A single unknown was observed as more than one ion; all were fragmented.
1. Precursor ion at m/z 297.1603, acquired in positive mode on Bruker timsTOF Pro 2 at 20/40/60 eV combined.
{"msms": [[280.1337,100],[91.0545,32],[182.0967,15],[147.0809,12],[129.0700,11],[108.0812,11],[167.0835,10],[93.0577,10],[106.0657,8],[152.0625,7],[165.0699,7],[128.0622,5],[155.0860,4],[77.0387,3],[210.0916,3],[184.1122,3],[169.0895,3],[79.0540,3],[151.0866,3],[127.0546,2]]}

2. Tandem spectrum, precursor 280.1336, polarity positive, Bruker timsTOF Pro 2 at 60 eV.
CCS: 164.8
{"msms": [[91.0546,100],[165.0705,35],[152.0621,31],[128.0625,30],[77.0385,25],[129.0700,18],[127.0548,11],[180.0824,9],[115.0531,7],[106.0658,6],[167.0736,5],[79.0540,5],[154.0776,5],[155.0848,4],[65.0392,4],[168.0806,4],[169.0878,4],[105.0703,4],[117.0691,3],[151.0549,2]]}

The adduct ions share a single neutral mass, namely 296.1530 from 297.1603 as [M+H]+; 296.1529 from 280.1336 as [M+H-NH3]+.
{"formula": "C18H20N2O2", "fragments": "from the [M+H-NH3]+ precursor, 129.0700 C10H9+; 128.0625 C10H8+; 127.0548 C10H7+; 91.0546 C7H7+; 77.0385 C6H5+", "smiles": "Cc1ccc(NC(=O)CCCc2ccccc2)cc1C(N)=O"}
